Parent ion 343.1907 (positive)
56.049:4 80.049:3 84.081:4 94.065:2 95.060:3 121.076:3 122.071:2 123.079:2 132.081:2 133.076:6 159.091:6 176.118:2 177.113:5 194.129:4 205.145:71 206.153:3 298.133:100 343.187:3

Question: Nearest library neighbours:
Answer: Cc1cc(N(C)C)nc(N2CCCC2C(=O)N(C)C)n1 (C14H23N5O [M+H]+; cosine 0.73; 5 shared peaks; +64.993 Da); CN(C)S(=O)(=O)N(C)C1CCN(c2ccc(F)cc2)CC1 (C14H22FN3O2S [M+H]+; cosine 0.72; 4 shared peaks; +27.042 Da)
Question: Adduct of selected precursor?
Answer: [M+H]+
Question: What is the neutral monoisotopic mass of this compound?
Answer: 342.1838
Question: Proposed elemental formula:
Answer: C14H26N6O2S
Question: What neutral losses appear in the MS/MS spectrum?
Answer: C2H7N (dimethylamine or ethylamine) to 298.133
Question: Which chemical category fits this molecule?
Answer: Amines
Question: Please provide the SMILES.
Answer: Cc1cc(N2CCCCC2)nc(NCCNS(=O)(=O)N(C)C)n1
Question: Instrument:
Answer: Orbitrap ID-X, MSn scans merged into one pseudo-MS2
Question: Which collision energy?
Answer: merged NCE 20/30/40/60
